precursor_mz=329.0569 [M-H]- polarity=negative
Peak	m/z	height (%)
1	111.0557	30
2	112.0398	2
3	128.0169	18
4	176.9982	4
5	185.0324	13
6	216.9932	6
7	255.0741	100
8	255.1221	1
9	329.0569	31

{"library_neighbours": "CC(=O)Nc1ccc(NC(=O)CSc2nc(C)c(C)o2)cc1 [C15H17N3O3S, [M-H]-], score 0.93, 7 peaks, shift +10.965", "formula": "C14H13F3N2O2S", "smiles": "C(Sc1nc(C)c(C)o1)C(=O)Nc1cccc(C(F)(F)F)c1", "name": "2-[(4,5-dimethyl-1,3-oxazol-2-yl)sulfanyl]-N-[3-(trifluoromethyl)phenyl]acetamide", "instrument": "Orbitrap ID-X", "collision_energy": "20% (normalized)"}
